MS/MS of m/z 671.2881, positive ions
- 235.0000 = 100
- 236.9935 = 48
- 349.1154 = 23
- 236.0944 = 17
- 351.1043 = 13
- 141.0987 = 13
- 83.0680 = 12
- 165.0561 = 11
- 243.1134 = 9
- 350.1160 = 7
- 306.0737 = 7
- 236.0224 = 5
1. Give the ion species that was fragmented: [2M+H]+
2. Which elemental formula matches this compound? C17H22ClN3O2
3. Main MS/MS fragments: 236.0944 C12H15ClN3+
4. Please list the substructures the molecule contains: amide, lactam, aniline nitrogen, benzene ring, piperazine, aryl chloride
5. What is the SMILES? CN1CCC(C(=O)N2CCN(c3ccc(Cl)cc3)CC2)CC1=O
6. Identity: 4-[4-(4-chlorophenyl)piperazine-1-carbonyl]-1-methylpiperidin-2-one
7. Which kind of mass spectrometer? Bruker timsTOF Pro 2
8. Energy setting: 60 eV
9. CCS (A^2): 247.4
